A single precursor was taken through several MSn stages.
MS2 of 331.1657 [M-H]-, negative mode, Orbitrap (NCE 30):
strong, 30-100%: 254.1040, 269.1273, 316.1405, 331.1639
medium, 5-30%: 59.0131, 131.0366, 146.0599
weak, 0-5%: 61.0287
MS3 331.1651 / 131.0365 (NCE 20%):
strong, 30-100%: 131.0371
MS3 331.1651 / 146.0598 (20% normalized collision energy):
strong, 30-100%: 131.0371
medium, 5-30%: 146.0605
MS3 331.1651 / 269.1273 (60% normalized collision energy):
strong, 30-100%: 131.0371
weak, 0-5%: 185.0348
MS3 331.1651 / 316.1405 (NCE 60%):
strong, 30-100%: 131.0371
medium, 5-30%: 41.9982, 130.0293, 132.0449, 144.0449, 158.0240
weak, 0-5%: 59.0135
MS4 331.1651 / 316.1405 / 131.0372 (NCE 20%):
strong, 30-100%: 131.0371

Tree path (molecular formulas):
C18H23N2O4-, minus CH3 gives C17H20N2O4-, minus C9H15NO3 gives C8H5NO-
Which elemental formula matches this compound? C18H24N2O4
What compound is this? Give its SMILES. COc1ccc2cc(C(=O)NCC3(OCCO)CCCC3)[nH]c2c1
Can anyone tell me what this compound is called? N-((1-(2-hydroxyethoxy)cyclopentyl)methyl)-6-methoxy-1H-indole-2-carboxamide
